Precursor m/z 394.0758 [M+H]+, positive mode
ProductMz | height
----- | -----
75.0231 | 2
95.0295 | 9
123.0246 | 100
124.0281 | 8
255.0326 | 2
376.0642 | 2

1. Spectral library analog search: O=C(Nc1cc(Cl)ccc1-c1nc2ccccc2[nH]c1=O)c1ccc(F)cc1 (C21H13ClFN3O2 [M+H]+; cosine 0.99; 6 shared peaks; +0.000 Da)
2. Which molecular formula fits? C21H13ClFN3O2
3. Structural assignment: O=C(Nc1ccc(Cl)cc1-c1nc2ccccc2nc1O)c1ccc(F)cc1
4. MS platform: Bruker timsTOF Pro 2
5. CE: 40 eV
6. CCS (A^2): 188.1
